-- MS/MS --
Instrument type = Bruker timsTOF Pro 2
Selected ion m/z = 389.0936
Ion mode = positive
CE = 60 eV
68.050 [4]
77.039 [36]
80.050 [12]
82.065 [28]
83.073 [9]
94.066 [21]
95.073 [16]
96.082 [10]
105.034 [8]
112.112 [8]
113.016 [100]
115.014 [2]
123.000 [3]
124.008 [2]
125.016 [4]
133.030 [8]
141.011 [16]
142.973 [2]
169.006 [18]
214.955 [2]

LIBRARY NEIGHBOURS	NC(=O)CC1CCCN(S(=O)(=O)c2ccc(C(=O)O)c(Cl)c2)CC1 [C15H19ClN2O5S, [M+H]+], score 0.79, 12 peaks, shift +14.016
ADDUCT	[M+H]+
NEUTRAL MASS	388.0860
FORMULA	C16H21ClN2O5S
PRECURSOR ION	C16H22ClN2O5S+
SMILES	Cc1c(C(=O)O)cc(Cl)cc1S(=O)(=O)N1CCCC(CC(N)=O)CC1
